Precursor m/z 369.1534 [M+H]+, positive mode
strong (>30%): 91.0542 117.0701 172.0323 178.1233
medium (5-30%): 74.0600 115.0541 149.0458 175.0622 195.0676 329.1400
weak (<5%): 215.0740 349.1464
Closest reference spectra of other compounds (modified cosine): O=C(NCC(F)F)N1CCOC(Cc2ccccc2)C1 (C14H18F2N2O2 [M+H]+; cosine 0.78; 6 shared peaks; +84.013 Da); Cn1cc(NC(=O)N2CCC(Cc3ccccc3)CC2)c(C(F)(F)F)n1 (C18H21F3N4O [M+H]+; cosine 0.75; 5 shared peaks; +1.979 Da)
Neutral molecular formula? C17H19F3N4O2
Which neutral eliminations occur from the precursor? FH (hydrogen fluoride) to 349.1464
Predicted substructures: urea, benzene ring, morpholine, pyrazole, trifluoromethyl
Candidate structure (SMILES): c1cccc(CC2CN(C(=O)Nc3cn(C)nc3C(F)(F)F)CCO2)c1
MS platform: Bruker timsTOF Pro 2
CE: 40 eV
CCS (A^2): 180.5
